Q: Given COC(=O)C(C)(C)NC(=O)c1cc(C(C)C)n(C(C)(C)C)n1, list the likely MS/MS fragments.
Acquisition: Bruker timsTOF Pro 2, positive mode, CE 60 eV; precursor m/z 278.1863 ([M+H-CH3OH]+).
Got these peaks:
Strong (> 30 %): 94.052,137.072 [C7H9N2O+]. Medium (5–30 %): 65.039,122.046. Weak (≤ 5 %): 67.029,79.054.
